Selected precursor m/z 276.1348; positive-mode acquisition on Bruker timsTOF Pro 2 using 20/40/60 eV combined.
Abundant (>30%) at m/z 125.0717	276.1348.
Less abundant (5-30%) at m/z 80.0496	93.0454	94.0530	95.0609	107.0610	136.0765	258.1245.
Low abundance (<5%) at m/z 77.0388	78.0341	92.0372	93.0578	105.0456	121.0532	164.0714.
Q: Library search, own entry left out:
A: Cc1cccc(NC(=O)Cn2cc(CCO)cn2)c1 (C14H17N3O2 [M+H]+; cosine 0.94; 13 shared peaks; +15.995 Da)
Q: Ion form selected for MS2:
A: [M+H]+
Q: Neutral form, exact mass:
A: 275.1270
Q: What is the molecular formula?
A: C14H17N3O3
Q: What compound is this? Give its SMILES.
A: COc1ccc(NC(=O)Cn2cc(CCO)cn2)cc1
Q: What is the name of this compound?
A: 2-[4-(2-hydroxyethyl)-1H-pyrazol-1-yl]-N-(4-methoxyphenyl)acetamide
